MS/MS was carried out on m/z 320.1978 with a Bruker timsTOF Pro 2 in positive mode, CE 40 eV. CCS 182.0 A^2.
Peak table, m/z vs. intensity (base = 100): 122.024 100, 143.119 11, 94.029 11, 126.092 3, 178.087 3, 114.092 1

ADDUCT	[M+H]+
FORMULA	C17H25N3O3
GROUPS	amide, tertiary amine, pyridine, morpholine, pyrrolidine
SMILES	CC(C)COc1ncccc1C(=O)N1CC2OCCN(C)C2C1
NAME	3-[(4aS,7aR)-4-methyl-octahydropyrrolo[3,4-b][1,4]oxazine-6-carbonyl]-2-(2-methylpropoxy)pyridine
